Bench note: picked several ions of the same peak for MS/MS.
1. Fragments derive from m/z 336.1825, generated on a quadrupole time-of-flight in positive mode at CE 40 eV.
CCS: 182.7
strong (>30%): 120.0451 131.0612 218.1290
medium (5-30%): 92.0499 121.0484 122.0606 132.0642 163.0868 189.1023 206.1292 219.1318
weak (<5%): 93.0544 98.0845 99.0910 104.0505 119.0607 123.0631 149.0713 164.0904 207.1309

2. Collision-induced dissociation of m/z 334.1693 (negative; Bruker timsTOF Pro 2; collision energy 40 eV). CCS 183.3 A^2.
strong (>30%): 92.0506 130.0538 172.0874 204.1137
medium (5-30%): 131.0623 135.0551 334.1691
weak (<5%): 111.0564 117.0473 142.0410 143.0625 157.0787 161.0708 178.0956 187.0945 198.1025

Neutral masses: 335.1752 from 336.1825 as [M+H]+; 335.1766 from 334.1693 as [M-H]-.
formula	C19H21N5O
fragments	from the [M+H]+ precursor, 218.1290 C12H16N3O+, 206.1292 C11H16N3O+, 163.0868 C9H11N2O+, 131.0612 C8H7N2+, 120.0451 C7H6NO+
smiles	N1(Cc2nc3ccccc3[nH]2)CCN(C(=O)c2cncc(C)c2)CC1
